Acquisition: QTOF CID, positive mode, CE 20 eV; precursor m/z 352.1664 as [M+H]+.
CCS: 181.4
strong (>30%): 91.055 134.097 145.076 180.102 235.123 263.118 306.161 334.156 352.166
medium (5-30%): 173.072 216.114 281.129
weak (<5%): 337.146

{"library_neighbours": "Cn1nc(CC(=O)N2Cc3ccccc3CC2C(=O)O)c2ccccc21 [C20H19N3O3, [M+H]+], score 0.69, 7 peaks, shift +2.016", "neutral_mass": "351.1583", "formula": "C20H21N3O3", "fragments": "306.161 C19H20N3O+, 263.118 C17H15N2O+, 180.102 C10H14NO2+, 134.097 C9H12N+, 91.055 C7H7+", "smiles": "CC(C(=O)O)N(Cc1ccccc1)C(=O)Cc1nn(C)c2ccccc12", "name": "2-[N-benzyl-2-(1-methyl-1H-indazol-3-yl)acetamido]propanoic acid"}
